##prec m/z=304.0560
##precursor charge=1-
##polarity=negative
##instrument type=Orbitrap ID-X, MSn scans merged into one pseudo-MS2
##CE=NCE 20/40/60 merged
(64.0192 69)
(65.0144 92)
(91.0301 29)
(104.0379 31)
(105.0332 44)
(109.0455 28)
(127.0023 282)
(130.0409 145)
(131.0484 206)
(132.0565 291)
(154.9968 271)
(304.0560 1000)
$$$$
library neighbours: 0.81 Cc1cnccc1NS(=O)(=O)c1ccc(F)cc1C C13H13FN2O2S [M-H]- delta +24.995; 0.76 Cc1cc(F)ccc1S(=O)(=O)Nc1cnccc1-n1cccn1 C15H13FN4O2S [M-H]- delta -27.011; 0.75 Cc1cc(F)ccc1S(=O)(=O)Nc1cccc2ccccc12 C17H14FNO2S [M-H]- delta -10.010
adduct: [M-H]-
neutral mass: 305.0634
formula: C14H12FN3O2S
smiles: Cc1cc(F)ccc1S(=O)(=O)Nc1ccn2nccc2c1
